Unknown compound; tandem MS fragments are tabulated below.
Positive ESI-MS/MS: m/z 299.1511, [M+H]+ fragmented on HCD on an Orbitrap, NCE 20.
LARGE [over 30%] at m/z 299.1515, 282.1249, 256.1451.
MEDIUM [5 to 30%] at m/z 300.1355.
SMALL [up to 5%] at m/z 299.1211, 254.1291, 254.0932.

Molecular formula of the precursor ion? C16H19N4O2+
Peak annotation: 282.1249 C16H16N3O2+, 256.1451 C15H18N3O+, 254.0932 C14H12N3O2+
Fragment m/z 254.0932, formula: C14H12N3O2+
Which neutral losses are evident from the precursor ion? H3N (ammonia) to 282.1249, CHNO (isocyanic acid) to 256.1451
What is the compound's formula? C16H18N4O2
Number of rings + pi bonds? 10
Identify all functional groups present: methoxy; urea; pyridine
2D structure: COCc1cncc(-c2cnc3c(c2)CCCN3C(N)=O)c1
